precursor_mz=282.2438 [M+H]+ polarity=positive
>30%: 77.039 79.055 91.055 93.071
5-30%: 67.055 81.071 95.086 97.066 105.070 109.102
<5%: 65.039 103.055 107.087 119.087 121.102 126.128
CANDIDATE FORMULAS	C17H31NO2 (+3.7 ppm), C12H29F2N5 (-9.2 ppm), C10H28FN7O (+9.2 ppm)
FORMULA	C17H31NO2
FRAGMENTS	93.071 C7H9+; 79.055 C6H7+; 77.039 C6H5+
SMILES	CC1CCC(O)(CNC2CCC3(CCCO3)CC2)CC1
INSTRUMENT	Bruker timsTOF Pro 2
COLLISION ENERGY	60 eV
